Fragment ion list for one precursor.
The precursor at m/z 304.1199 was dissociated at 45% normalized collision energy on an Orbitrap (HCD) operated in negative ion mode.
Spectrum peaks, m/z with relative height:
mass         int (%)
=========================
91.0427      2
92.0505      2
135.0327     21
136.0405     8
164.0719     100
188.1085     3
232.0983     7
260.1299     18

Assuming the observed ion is [M-H]-, M is 304.1199 + 1.0073 = 305.1272 Da.
Tolerance 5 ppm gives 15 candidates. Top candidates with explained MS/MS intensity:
C9H19N7O3S +0.6 ppm, 98%
C13H20FNO6 -0.9 ppm, 94%
C8H21ClFN5O4 +1.9 ppm, 79%
C16H19NO5 +2.8 ppm, 100%
C14H21F2NO2S +3.5 ppm, 100%
Fragment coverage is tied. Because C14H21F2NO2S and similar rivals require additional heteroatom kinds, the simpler C16H19NO5 is chosen (+2.8 ppm; RDBE 8).
Main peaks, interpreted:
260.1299 C15H18NO3-, loss of carbon dioxide (CO2)
232.0983 C13H14NO3-, loss of C3H4O2
164.0719 C9H10NO2-, loss of C7H8O3
136.0405 C7H6NO2-, loss of C9H12O3
135.0327 C7H5NO2-, loss of C9H13O3
The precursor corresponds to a C16H19NO5 species with structure CCOC(=O)c1ccc(NC(=O)C2CCC(C(=O)O)C2)cc1.
